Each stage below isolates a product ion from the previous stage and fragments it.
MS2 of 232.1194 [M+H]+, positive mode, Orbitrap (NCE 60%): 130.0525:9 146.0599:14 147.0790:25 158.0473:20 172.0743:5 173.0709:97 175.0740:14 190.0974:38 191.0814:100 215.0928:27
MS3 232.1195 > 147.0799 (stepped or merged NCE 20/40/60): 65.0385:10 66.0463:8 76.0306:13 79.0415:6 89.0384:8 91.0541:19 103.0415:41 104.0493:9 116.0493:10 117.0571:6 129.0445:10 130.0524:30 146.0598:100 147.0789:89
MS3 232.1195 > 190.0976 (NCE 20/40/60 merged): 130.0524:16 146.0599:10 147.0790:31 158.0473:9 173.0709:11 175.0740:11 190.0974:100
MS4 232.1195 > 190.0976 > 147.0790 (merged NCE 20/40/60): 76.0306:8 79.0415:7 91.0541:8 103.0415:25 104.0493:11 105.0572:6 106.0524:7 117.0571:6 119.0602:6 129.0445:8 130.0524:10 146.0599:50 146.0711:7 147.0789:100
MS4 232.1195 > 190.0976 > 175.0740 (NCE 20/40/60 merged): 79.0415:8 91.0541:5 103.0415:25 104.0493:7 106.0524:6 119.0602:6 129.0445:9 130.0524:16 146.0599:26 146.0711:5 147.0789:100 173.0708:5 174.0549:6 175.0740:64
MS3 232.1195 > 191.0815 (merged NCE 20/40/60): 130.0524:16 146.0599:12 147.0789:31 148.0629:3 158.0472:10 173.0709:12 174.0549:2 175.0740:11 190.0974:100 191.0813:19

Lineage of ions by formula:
C11H14N5O+ -(CH2N2)-> C10H12N3O+ -(C2H3O)-> C8H9N3+
C11H14N5O+ -(CH2N2)-> C10H12N3O+ -(CH3)-> C9H9N3O+
C11H14N5O+ -(C3H5)-> C8H9N5O+
What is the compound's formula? C11H13N5O. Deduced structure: COc1ccc2c(C)nc(N=C(N)N)nc2c1. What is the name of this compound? MPO-IN-28.
